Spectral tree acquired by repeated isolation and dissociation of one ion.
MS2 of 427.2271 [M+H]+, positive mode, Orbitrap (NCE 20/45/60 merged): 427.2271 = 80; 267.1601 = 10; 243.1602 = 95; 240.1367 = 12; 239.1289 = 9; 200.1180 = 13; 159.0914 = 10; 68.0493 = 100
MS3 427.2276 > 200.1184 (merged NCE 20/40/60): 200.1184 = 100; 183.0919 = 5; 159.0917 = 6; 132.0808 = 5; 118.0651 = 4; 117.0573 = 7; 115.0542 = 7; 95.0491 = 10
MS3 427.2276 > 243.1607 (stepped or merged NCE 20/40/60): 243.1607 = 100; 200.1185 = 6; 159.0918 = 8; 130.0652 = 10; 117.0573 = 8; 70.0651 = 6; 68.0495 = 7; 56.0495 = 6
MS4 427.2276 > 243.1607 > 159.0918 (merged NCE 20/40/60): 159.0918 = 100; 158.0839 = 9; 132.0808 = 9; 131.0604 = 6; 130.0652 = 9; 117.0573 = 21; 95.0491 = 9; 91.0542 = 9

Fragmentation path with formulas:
C22H31N6OS+ -(C10H17N3OS)-> C12H14N3+
C22H31N6OS+ -(C8H12N2OS)-> C14H19N4+ -(C4H8N2)-> C10H11N2+
{"formula": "C22H30N6OS", "smiles": "C1C(C(=O)N2CCSC2)NCC1N1CCN(c2cc(C)nn2-c2ccccc2)CC1", "name": "Teneligliptin"}
